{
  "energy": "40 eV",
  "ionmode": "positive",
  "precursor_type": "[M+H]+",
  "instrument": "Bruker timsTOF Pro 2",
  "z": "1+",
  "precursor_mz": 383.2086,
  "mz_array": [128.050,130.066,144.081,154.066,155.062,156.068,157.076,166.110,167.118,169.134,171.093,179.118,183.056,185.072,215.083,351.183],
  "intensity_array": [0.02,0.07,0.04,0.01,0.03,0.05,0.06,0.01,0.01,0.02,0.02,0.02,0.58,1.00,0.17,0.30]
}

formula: C21H26N4O3
precursor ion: C21H27N4O3+
fragments: 351.183 C20H23N4O2+, 215.083 C12H11N2O2+, 185.072 C11H9N2O+, 183.056 C11H7N2O+, 157.076 C10H9N2+
rdbe: 11
groups: amide, lactam, methoxy, benzene ring, piperidine, pyrazole
smiles: COCc1c(C(=O)N2CCC3(CCN(C)C3=O)CC2)cnn1-c1ccccc1
